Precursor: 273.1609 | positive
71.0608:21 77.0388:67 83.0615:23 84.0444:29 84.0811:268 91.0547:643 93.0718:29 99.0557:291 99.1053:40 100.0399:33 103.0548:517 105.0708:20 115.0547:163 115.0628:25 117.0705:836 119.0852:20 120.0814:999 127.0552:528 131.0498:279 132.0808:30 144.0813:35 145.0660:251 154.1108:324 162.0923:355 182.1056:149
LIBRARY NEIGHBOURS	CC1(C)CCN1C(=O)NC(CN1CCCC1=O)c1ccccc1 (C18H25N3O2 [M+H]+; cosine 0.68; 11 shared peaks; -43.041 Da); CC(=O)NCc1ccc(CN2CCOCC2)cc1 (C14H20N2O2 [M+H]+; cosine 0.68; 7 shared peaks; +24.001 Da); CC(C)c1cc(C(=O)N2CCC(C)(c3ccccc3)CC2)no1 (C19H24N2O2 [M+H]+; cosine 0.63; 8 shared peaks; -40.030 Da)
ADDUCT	[M+H]+
FORMULA	C16H20N2O2
PRECURSOR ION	C16H21N2O2+
FRAGMENTS	120.0814 C8H10N+; 117.0705 C9H9+; 91.0547 C7H7+
DIAGNOSTIC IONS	120.0814 = phenylalanine immonium; 91.0547 = benzyl/tropylium
SMILES	O=C1CCN(CC2CC2)C(=O)C(Cc2ccccc2)N1
INSTRUMENT	Bruker timsTOF Pro 2
COLLISION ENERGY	40 eV
